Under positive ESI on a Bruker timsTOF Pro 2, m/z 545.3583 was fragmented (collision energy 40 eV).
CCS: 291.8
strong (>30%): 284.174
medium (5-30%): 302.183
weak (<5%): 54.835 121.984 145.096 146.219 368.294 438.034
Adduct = [2M+Na]+
Neutral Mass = 261.1841
Formula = C15H23N3O
Precursor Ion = C30H46N6NaO2+
Fragments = 284.174 C15H23N3NaO+
